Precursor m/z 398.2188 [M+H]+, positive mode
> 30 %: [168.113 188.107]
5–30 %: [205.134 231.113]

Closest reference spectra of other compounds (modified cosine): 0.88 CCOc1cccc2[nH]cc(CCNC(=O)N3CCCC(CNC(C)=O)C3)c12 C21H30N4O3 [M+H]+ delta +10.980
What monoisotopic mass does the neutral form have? 397.2114
Possible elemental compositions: C21H27N5O3 (+0.3 ppm), C14H33ClN7O2P (-1.7 ppm), C16H28ClN9O (+2.5 ppm); 27 CHNOPSFCl formulas within 5 ppm
Best-fit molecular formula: C21H27N5O3
Parent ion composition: C21H28N5O3+
Q: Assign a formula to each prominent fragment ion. 231.113 C13H15N2O2+, 188.107 C12H14NO+, 168.113 C8H14N3O+
Resolved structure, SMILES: C(C1CCCO1)n1cc(NC(=O)NC(CN2CCCC2=O)c2ccccc2)cn1
Which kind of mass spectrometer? Orbitrap ID-X
Which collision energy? 20% (normalized)
